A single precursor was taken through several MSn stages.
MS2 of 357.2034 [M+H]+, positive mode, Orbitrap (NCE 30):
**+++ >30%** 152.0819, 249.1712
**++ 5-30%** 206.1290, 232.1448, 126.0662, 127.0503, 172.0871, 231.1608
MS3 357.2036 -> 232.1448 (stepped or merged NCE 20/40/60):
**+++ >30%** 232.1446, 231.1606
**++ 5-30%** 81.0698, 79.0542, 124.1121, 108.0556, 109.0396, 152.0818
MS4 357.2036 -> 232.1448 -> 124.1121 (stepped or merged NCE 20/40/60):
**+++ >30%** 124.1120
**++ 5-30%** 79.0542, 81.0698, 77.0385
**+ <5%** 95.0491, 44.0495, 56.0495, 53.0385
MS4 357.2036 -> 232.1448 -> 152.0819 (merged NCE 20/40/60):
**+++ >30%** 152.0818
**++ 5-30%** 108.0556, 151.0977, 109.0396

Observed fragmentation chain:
C18H25N6O2+ -(C5H7N3O)-> C13H18N3O+ -(C5H4N2O)-> C8H14N+
C18H25N6O2+ -(C5H7N3O)-> C13H18N3O+ -(C6H8)-> C7H10N3O+
FORMULA	C18H24N6O2
SMILES	Cc1cn[nH]c1C(=O)N1CCN(C(=O)c2[nH]ncc2C)C2CCCCC21
NAME	(4aR,8aR)-1,4-bis(4-methyl-1H-pyrazole-3-carbonyl)-decahydroquinoxaline
